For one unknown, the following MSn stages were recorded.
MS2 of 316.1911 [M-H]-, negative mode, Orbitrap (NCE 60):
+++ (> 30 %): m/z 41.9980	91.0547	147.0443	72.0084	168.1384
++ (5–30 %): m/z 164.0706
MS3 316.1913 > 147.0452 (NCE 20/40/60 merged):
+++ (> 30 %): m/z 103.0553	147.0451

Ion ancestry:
C19H26NO3- -(C10H19NO)-> C9H7O2-
Question: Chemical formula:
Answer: C19H27NO3
Question: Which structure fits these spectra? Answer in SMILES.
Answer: CC(C)C1CCC(C(=O)NC(Cc2ccccc2)C(=O)O)CC1
Question: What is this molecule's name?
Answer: nateglinide
